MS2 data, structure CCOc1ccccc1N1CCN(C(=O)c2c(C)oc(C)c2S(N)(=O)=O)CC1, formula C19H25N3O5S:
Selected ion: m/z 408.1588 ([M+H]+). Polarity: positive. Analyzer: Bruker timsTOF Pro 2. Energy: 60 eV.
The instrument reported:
67.018, 117 = C4H3O+
68.050, 129 = C4H6N+
82.065, 86 = C5H8N+
84.045, 103 = C4H6NO+
110.060, 901 = C6H8NO+
118.066, 111 = C8H8N+
120.045, 203 = C7H6NO+
123.044, 104 = C7H7O2+
134.060, 110 = C8H8NO+
135.068, 121 = C8H9NO+
136.076, 278 = C8H10NO+
137.024, 332
138.031, 499
138.055, 78 = C7H8NO2+
139.039, 892
164.107, 177 = C10H14NO+
165.996, 198 = C7H4NO2S+
184.006, 153 = C7H6NO3S+
202.017, 999 = C7H8NO4S+
207.149, 95 = C12H19N2O+
